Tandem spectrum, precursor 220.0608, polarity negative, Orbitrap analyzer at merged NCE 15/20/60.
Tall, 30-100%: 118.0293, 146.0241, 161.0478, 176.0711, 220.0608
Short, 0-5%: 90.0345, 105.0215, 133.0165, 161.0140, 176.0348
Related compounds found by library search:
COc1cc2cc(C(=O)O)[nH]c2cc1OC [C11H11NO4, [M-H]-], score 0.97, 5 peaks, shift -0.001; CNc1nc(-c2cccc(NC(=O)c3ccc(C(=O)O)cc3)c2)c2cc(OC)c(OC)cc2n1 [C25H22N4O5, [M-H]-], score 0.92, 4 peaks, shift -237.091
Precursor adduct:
[M-H]-
Based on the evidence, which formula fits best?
C11H11NO4
List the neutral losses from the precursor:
CO2 (carbon dioxide) to 176.0711
Structure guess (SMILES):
COc1cc(OC)c2[nH]c(C(=O)O)cc2c1
